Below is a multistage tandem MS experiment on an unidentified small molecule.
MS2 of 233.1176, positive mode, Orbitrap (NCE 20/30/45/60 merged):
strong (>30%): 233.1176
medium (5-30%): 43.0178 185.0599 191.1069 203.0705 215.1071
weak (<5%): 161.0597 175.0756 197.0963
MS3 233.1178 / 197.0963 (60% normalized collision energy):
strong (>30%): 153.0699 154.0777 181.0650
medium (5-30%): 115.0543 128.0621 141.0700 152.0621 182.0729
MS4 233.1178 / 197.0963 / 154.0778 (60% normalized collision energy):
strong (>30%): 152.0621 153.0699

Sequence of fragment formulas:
C14H17O3+, minus H4O2 gives C14H13O+, minus C2H3O gives C12H10+
Q: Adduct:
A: [M+H]+
Q: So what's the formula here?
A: C14H16O3
Q: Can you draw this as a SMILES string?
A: c1c2c(cc(C(C)=O)c1OC)C=CC(C)(C)O2
Q: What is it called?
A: Encecalin
